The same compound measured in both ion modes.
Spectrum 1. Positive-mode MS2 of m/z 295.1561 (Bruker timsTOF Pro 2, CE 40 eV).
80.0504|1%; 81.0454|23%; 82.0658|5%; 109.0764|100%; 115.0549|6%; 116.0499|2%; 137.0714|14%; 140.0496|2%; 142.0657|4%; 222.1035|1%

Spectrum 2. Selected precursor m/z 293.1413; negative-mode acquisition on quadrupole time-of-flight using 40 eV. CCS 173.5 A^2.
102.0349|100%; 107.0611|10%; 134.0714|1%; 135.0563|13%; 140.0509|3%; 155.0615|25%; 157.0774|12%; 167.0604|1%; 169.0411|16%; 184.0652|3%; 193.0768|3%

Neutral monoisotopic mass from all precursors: 294.1488 from 295.1561 as [M+H]+, 294.1486 from 293.1413 as [M-H]-.
Give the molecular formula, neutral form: C17H18N4O. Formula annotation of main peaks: from the [M-H]- precursor, 169.0411 C10H5N2O-; 157.0774 C10H9N2-; 155.0615 C10H7N2-; 135.0563 C7H7N2O-; 102.0349 C7H4N-. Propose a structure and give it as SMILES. CC(Cc1cnc[nH]1)C(=O)NC1(c2cccc(C#N)c2)CC1.
